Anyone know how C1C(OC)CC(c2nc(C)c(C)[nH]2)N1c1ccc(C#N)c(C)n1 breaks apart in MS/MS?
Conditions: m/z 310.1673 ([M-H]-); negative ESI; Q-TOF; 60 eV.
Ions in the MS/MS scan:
262.1095:4 [C15H12N5-] 133.0768:35 [C8H9N2-] 132.0568:100 [C7H6N3-] 131.0609:13 [C8H7N2-] 130.0405:2 [C7H4N3-] 116.0250:26 [C6H2N3-] 105.0457:4 [C6H5N2-] 104.0380:4 [C6H4N2-] 91.0309:66 [C5H3N2-]
